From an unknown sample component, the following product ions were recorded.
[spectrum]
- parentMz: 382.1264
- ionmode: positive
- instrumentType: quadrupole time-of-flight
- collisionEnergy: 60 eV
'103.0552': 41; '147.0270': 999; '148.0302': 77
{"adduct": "[M+H]+", "formula": "C17H23N3O3S2", "smiles": "O=S(=O)(N1CCOCC1)N1CCN(Cc2cc3ccccc3s2)CC1", "name": "4-({4-[(1-benzothiophen-2-yl)methyl]piperazin-1-yl}sulfonyl)morpholine"}
